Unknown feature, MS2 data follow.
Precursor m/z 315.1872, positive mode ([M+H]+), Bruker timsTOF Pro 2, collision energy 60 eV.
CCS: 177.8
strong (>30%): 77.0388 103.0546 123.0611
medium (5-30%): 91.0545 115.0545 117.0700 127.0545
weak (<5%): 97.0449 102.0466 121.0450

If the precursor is [M+H]+, then M = 315.1872 - 1.0073 = 314.1799 Da.
We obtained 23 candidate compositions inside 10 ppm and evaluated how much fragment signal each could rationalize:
C19H23FN2O +1.5 ppm, 100%
C16H24F2N2O2 -2.1 ppm, 93%
C12H20F2N8 +6.4 ppm, 97%
best_formula=C19H23FN2O ppm_error=+1.5 rdbe=9
Candidate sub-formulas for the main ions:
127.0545 C10H7+, loss of C9H17FN2O
123.0611 C8H8F+, loss of C11H16N2O
117.0700 C9H9+, loss of C10H15FN2O
115.0545 C9H7+, loss of C10H17FN2O
103.0546 C8H7+, loss of C11H17FN2O
91.0545 C7H7+, loss of C12H17FN2O; benzyl/tropylium
77.0388 C6H5+, loss of C13H19FN2O; phenyl
Fragmentation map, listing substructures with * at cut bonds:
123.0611 *C(C)c1ccccc1F
117.0700 *CCC(*)c1ccccc1
115.0545 *CCC(*)c1ccccc1
91.0545 *C(*)c1ccccc1
What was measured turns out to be CC(c1ccccc1F)N(C)C(=O)CCC(N)c1ccccc1, i.e. C19H23FN2O.
Some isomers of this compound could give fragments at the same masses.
